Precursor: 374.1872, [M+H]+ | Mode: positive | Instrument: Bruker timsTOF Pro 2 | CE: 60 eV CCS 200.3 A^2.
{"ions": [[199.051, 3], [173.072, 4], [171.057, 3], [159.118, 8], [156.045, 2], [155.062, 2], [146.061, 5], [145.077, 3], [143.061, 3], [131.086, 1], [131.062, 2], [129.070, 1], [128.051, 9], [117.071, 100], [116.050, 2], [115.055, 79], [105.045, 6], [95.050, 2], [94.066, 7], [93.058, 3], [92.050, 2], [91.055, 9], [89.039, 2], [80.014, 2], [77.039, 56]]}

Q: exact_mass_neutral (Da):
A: 373.1790
Q: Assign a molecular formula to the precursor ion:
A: C23H24N3O2+
Q: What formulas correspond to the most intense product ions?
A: 199.051 C11H7N2O2+; 173.072 C10H9N2O+; 159.118 C12H15+; 128.051 C9H6N+; 117.071 C9H9+; 115.055 C9H7+; 91.055 C7H7+; 77.039 C6H5+
Q: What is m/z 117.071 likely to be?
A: C9H9+
Q: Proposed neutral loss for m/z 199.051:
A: C12H17N
Q: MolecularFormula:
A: C23H23N3O2
Q: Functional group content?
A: amide, benzene ring
Q: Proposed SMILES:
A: c1(C(=O)NC2CCc3ccc(C(C)C)cc32)ccc(=O)n(-c2ccccc2)n1
